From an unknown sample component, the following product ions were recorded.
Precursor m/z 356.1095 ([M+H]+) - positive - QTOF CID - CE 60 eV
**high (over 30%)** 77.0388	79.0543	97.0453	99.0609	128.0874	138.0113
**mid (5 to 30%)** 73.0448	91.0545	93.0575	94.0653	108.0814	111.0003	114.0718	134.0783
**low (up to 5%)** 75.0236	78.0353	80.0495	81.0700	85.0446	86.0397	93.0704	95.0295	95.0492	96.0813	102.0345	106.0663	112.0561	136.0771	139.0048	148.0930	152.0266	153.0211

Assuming [M+H]+, what neutral mass results? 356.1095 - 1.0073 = 355.1022 Da.
Mass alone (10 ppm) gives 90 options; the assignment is C15H16ClF2N5O, error +3.0 ppm, RDBE 9.
Explaining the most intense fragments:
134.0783 C6H10F2N+, loss of C9H7ClN4O
128.0874 C7H11FN+, loss of C8H6ClFN4O
114.0718 C6H9FN+, loss of C9H8ClFN4O
99.0609 C6H8F+, loss of C9H9ClFN5O
97.0453 C6H6F+, loss of C9H11ClFN5O
94.0653 C6H8N+, loss of C9H9ClF2N4O
79.0543 C6H7+, loss of C9H10ClF2N5O
77.0388 C6H5+, loss of C9H12ClF2N5O; phenyl
73.0448 C4H6F+, loss of C11H11ClFN5O
Likely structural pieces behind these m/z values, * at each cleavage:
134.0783 *NC1CCCC(F)(F)C1
79.0543 *c1ccc(*)cc1
77.0388 *c1ccc(*)cc1
The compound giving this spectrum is 2-[5-(4-chlorophenyl)-2H-1,2,3,4-tetrazol-2-yl]-N-(3,3-difluorocyclohexyl)acetamide, C15H16ClF2N5O, SMILES n1(CC(=O)NC2CCCC(F)(F)C2)nnc(-c2ccc(Cl)cc2)n1.
